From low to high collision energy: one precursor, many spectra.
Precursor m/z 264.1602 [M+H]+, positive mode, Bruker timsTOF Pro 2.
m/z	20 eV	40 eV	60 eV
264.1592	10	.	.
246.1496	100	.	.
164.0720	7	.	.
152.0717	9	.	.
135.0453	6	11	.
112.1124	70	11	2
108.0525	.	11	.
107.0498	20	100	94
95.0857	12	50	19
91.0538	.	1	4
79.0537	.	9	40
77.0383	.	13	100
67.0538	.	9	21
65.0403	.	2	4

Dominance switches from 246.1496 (C15H20NO2+) to 77.0383 (C6H5+) across the collision energy range.
What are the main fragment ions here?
246.1496 C15H20NO2+; 135.0453 C8H7O2+; 112.1124 C7H14N+; 107.0498 C7H7O+; 95.0857 C7H11+; 79.0537 C6H7+; 77.0383 C6H5+; 67.0538 C5H7+
Best-fit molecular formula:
C15H21NO3
Which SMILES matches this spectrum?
O=C(Cc1ccccc1O)NCC1CCCCC1O
Best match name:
N-[(2-hydroxycyclohexyl)methyl]-2-(2-hydroxyphenyl)acetamide
